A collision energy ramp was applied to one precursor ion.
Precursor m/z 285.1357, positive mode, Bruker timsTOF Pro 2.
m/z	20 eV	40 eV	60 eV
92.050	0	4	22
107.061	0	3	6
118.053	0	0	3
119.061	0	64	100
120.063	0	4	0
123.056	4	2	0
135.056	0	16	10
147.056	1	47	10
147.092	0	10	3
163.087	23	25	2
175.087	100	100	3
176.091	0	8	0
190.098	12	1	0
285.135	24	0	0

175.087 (C10H11N2O+) is most intense at low collision energy but is overtaken by 119.061 (C7H7N2+) at high collision energy.
What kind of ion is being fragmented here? [M+H]+. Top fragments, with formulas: 175.087 C10H11N2O+; 163.087 C9H11N2O+; 147.056 C8H7N2O+; 135.056 C7H7N2O+; 119.061 C7H7N2+. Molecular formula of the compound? C15H16N4O2. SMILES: CCn1c(=O)n(Cc2nc(C3CC3)no2)c2ccccc21.
